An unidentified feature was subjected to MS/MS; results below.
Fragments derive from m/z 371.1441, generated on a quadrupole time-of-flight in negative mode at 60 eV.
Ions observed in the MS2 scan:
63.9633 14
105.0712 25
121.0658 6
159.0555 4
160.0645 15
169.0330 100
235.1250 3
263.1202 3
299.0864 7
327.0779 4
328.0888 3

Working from [M-H]-: M = 371.1441 + 1.0073 = 372.1514 Da.
Formula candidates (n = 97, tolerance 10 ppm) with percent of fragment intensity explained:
C18H18F2N6O +1.0 ppm, 90%
C20H24N2O3S +1.6 ppm, 90%
C10H22F2N8O3S +2.7 ppm, 90%
Both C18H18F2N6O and C20H24N2O3S rationalize the MS/MS pattern to the same extent, and the correct formula is C20H24N2O3S (+1.6 ppm, RDBE 10).
Observed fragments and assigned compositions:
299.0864 C16H15N2O2S-, loss of C4H8O
169.0330 C8H9O2S-, loss of C12H14N2O
160.0645 C9H8N2O-, loss of C11H15O2S
159.0555 C9H7N2O-, loss of C11H16O2S
105.0712 C8H9-, loss of C12H14N2O3S
63.9633 O2S-, loss of C20H23N2O
Fragment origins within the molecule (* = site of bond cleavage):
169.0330 *S(=O)(=O)c1ccc(C)c(C)c1
160.0645 *Nc1ccc2c(c1)CCC(=O)N2*
159.0555 *Nc1ccc2c(c1)CCC(=O)N2*
105.0712 *c1ccc(C)c(C)c1
Hit: 3,4-dimethyl-N-(2-oxo-1-propyl-1,2,3,4-tetrahydroquinolin-6-yl)benzene-1-sulfonamide, C20H24N2O3S, CCCN1C(=O)CCc2cc(NS(=O)(=O)c3ccc(C)c(C)c3)ccc21
